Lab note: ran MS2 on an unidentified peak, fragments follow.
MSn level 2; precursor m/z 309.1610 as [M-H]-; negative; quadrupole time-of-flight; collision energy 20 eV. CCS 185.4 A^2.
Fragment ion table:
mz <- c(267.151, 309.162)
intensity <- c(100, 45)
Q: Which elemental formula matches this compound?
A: C19H22N2O2
Q: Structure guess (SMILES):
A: c1ccc(CNC(=O)C(C)NC(C)=O)cc1-c1cccc(C)c1
Q: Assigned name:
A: 2-acetamido-N-({3'-methyl-[1,1'-biphenyl]-3-yl}methyl)propanamide
